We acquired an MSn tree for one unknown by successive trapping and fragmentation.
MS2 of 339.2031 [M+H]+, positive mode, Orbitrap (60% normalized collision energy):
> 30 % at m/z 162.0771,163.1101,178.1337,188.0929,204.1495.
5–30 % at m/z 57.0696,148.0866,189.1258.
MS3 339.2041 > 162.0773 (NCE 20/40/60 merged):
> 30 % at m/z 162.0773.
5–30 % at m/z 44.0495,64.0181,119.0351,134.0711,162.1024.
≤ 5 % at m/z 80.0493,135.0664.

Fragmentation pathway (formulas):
C17H23N8+ -(C10H15N3)-> C7H8N5+
{"formula": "C17H22N8", "smiles": "c1nc(N2CCN(c3ccc(C(C)(C)C)nn3)CC2)c2cn[nH]c2n1"}
